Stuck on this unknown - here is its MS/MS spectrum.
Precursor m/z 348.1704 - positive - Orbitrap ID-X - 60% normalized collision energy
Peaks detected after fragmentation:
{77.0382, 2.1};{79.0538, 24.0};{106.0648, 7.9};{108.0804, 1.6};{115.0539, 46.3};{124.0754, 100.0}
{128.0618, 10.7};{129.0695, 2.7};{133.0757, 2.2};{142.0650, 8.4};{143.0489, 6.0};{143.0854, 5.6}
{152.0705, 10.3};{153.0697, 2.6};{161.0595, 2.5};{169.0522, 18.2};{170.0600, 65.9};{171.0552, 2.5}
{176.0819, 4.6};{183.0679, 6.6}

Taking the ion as [M+H]+, the neutral mass is 348.1704 - 1.0073 = 347.1631 Da.
Formula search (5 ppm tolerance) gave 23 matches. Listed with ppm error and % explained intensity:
C21H21N3O2 -0.7 ppm, 100%
C14H18FN9O +3.7 ppm, 96%
C18H22FN3O3 -4.0 ppm, 100%
Equal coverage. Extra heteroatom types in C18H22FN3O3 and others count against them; C21H21N3O2 stands (-0.7 ppm, RDBE 13).
Breaking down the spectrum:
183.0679 C12H9NO+, loss of C9H13N2O
170.0600 C11H8NO+, loss of C10H14N2O
169.0522 C11H7NO+, loss of C10H15N2O
143.0854 C11H11+, loss of C10H11N3O2
143.0489 C10H7O+, loss of C11H15N3O
142.0650 C10H8N+, loss of C11H14N2O2
128.0618 C10H8+, loss of C11H14N3O2
115.0539 C9H7+, loss of C12H15N3O2
106.0648 C7H8N+, loss of C14H14N2O2
Correct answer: N(=Cc1c(OCC)ccc2ccccc12)NC(=O)c1ccc(CC)cn1 with formula C21H21N3O2
